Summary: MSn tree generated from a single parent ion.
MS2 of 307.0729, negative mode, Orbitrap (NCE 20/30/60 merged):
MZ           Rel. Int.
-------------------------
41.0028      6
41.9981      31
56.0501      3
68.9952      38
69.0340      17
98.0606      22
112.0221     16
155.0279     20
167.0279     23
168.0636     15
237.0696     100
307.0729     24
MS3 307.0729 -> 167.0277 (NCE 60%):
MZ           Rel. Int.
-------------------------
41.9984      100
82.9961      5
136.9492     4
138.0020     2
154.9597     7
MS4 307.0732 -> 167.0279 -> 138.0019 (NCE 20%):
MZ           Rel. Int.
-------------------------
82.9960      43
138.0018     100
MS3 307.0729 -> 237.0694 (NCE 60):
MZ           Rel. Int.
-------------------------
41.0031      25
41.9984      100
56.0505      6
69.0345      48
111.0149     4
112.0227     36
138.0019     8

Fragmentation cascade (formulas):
C12H14F3N2O2S- -(C5H7F3O)-> C7H7N2OS- -(CH3N)-> C6H4NOS-
C12H14F3N2O2S- -(CHF3)-> C11H13N2O2S-
{"adduct": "[M-H]-", "formula": "C12H15F3N2O2S", "smiles": "c1(C)cscc1NC(=O)N1CCC(O)(C(F)(F)F)CC1"}
